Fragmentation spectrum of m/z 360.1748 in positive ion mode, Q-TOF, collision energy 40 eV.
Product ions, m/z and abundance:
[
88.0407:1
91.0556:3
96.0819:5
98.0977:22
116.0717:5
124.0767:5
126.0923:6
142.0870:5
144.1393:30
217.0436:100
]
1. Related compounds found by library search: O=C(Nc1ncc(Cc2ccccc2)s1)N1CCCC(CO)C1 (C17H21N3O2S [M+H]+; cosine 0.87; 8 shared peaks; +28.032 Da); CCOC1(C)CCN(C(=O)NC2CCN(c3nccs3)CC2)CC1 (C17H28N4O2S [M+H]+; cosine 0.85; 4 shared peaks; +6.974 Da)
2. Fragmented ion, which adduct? [M+H]+
3. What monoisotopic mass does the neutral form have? 359.1667
4. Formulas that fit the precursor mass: C19H25N3O2S (+2.2 ppm), C15H25N3O7 (-4.8 ppm), C12H25F3N5O2P (-6.3 ppm); 64 CHNOPSFCl formulas within 10 ppm
5. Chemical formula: C19H25N3O2S
6. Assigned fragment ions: 217.0436 C11H9N2OS+; 144.1393 C8H18NO+; 98.0977 C6H12N+
7. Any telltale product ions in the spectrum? 91.0556 = benzyl/tropylium
8. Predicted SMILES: CCOCC1CCCN(C(=O)Nc2ncc(Cc3ccccc3)s2)C1
